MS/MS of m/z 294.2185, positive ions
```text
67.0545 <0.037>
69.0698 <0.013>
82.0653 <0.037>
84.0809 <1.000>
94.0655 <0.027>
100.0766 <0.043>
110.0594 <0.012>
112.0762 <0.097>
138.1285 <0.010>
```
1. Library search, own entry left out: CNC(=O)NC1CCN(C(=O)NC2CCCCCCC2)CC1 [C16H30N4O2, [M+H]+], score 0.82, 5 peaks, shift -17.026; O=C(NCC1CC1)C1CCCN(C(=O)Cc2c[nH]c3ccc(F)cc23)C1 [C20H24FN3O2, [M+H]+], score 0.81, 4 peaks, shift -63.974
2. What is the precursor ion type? [M+H]+
3. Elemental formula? C16H27N3O2
4. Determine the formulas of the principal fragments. 112.0762 C6H10NO+, 100.0766 C5H10NO+, 84.0809 C5H10N+
5. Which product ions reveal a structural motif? 84.0809 = tetrahydropyridinium (piperidine type)
6. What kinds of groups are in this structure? amide, urea, piperidine
7. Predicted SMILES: O=C(NCC1CC1)C1CCCN(C(=O)NCC2CCC2)C1
8. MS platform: Bruker timsTOF Pro 2
9. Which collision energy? 60 eV
10. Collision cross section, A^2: 177.0
